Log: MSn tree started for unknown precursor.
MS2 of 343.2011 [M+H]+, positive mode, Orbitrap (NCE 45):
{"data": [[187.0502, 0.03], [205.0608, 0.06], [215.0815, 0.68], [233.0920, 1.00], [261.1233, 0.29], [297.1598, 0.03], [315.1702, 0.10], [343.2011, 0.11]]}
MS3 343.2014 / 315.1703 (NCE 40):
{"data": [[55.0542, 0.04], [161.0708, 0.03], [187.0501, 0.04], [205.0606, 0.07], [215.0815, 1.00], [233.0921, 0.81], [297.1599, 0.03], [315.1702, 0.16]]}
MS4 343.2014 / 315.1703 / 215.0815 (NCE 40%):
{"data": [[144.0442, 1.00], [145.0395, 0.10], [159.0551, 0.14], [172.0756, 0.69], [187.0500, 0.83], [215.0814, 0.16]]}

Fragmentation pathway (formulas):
C20H27N2O3+, minus C2H4 gives C18H23N2O3+, minus C6H12O gives C12H11N2O2+
1. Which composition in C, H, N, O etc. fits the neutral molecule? C20H26N2O3
2. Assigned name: ethyl 4-(cyclohexylamino)-6-ethoxy-3-quinolinecarboxylate
3. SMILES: CCOC(=O)c1cnc2ccc(OCC)cc2c1NC1CCCCC1
